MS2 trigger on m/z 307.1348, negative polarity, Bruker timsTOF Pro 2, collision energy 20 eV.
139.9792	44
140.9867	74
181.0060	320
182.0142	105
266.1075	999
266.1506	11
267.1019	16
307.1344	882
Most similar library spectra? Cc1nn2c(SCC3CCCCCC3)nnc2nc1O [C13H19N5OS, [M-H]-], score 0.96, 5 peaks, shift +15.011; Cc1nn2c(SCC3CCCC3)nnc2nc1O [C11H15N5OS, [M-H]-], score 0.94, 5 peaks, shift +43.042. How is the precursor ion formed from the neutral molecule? [M-H]-. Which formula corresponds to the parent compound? C13H20N6OS. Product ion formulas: 266.1075 C11H16N5OS-; 182.0142 C5H4N5OS-; 181.0060 C5H3N5OS-. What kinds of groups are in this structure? tertiary amine, thioether, piperidine. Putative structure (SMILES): Cc1nn2c(SCCC3CCCCN3C)nnc2nc1O.
